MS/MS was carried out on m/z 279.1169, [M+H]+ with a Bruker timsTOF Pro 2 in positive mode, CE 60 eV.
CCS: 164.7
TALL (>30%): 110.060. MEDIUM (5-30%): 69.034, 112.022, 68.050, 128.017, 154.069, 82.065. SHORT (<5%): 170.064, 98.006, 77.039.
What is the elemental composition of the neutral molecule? C14H18N2O2S. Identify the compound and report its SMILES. Cc1nc(Cn2c3c(sc2=O)CC(C)CC3)oc1C. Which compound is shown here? 3-[(4,5-dimethyl-1,3-oxazol-2-yl)methyl]-6-methyl-2,3,4,5,6,7-hexahydro-1,3-benzothiazol-2-one.
